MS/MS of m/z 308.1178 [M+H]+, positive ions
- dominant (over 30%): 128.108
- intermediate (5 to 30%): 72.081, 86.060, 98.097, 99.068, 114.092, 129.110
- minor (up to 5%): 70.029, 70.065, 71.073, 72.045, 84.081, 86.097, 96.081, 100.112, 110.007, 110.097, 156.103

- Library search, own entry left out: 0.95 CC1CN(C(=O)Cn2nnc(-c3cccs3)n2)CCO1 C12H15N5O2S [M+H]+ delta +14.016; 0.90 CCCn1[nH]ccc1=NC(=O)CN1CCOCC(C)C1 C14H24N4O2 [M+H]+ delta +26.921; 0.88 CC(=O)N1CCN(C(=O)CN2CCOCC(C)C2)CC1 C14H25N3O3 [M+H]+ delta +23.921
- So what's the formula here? C13H17N5O2S
- double_bond_equivalents: 8
- Which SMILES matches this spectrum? CCC1CN(C(=O)Cn2nnc(-c3cccs3)n2)CCO1
- MS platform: Bruker timsTOF Pro 2
- CE: 40 eV
- CCS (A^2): 176.5
